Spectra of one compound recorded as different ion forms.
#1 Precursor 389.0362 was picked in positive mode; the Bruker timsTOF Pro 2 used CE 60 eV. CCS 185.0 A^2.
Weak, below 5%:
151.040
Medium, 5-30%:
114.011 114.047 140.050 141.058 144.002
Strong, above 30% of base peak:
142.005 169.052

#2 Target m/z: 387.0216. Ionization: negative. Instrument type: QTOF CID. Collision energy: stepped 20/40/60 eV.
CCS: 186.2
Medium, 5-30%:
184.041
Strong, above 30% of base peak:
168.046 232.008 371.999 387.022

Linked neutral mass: 388.0289 from 389.0362 as [M+H]+, 388.0289 from 387.0216 as [M-H]-
{"formula": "C18H13ClN2O4S", "fragments": "from the [M+H]+ precursor, 142.005 C6H5ClNO+; 140.050 C10H6N+; 114.011 C5H5ClN+", "smiles": "c1(NS(=O)(=O)c2ccc3c4c(cccc24)C(=O)N3)ccc(OC)c(Cl)c1"}
